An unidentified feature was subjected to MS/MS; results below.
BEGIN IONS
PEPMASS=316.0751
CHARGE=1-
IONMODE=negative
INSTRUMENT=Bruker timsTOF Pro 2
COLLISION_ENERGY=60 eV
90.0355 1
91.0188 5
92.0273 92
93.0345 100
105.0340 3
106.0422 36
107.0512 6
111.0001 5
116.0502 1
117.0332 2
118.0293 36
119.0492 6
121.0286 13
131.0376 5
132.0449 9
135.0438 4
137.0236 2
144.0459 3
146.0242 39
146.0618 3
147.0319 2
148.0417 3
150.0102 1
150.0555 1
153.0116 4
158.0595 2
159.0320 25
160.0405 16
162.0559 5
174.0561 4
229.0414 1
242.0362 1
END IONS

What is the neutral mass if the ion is [M-H]-? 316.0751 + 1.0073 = 317.0824 Da.
Elemental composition C17H16ClNO3 (+1.6 ppm, RDBE 10), picked from 61 formulas within 10 ppm.
The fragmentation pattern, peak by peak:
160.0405 C9H6NO2-, loss of C8H9ClO
159.0320 C9H5NO2-, loss of C8H10ClO
146.0242 C8H4NO2-, loss of C9H11ClO
132.0449 C8H6NO-, loss of C9H9ClO2
121.0286 C7H5O2-, loss of C10H10ClNO
118.0293 C7H4NO-, loss of C10H11ClO2
93.0345 C6H5O-, loss of C11H10ClNO2
Cleaved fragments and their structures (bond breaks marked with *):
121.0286 *C(=O)c1cccc(O)c1
93.0345 *c1cccc(O)c1
It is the C17H16ClNO3 compound drawn as O=C(c1cccc(O)c1)N1CCOC(c2ccc(Cl)cc2)C1.
